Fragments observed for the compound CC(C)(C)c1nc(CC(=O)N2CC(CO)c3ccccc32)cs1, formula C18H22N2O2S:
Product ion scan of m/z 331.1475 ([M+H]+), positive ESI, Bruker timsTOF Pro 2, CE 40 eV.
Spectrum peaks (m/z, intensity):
mz 70.9958 rel_int 2
mz 98.0062 rel_int 29
mz 112.0220 rel_int 3
mz 117.0577 rel_int 7
mz 132.0812 rel_int 37
mz 150.0918 rel_int 10
mz 154.0690 rel_int 100
mz 176.0712 rel_int 6
mz 182.0639 rel_int 8
CCS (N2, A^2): 182.6
